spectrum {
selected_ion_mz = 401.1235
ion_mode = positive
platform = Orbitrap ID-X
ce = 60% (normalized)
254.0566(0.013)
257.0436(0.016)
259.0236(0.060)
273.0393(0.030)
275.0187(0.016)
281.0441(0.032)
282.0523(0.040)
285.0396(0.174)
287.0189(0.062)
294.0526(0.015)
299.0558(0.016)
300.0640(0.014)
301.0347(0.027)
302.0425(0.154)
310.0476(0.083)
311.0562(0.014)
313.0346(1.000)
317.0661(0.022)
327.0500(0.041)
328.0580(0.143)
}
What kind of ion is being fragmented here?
[M+H]+
Proposed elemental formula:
C21H20O8
What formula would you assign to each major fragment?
328.0580 C17H12O7+; 313.0346 C16H9O7+; 310.0476 C17H10O6+; 302.0425 C15H10O7+; 285.0396 C15H9O6+
Molecular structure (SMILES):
O(C)c1c(O)ccc2oc3c(OC)c4c(c(O)c3c(=O)c12)C1CCCC(C)(O4)O1
